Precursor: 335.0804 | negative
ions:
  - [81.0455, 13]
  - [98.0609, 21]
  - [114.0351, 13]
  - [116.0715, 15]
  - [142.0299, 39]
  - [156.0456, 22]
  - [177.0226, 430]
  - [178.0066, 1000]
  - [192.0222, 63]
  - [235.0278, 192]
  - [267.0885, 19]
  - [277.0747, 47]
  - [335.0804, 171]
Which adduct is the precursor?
[M-H]-
Formulas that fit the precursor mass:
C16H17ClN2O4 (0.0 ppm), C10H20F3N2O3PS (-2.3 ppm), C10H21FO9S (-4.0 ppm), C10H17F4N2O4P (+4.4 ppm); 46 CHNOPSFCl formulas within 5 ppm
Molecular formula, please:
C16H17ClN2O4
Elucidated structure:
O=C(O)CCCCNC(=O)COc1ccc(Cl)c2cccnc12
Which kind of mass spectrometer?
Orbitrap ID-X, MSn scans merged into one pseudo-MS2
CE:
NCE 20/30/40/60 merged
